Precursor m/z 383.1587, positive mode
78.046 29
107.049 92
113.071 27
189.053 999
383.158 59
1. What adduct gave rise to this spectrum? [M+H]+
2. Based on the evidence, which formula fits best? C19H21F3N2O3
3. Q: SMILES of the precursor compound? Cc1ccoc1C(=O)N1CCN(Cc2ccc(OCC(F)(F)F)cc2)CC1
4. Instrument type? Bruker timsTOF Pro 2
5. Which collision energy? stepped 20/40/60 eV
6. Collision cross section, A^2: 196.4
